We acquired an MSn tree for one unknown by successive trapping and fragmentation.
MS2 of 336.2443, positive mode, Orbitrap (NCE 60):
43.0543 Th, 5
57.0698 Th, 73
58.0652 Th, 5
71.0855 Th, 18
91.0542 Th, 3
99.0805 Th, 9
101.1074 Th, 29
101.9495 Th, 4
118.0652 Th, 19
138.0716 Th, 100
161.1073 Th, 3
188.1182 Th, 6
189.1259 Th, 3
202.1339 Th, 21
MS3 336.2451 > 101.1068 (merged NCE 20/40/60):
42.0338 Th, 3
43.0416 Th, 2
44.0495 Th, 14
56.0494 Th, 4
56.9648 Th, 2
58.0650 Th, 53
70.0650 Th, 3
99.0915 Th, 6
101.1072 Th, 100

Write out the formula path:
C19H31FN3O+ -(C14H18FNO)-> C5H13N2+
How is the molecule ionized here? [M+H]+. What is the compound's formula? C19H30FN3O. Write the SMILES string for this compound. CN1CCN(C(CNC(=O)CC(C)(C)C)c2ccc(F)cc2)CC1.
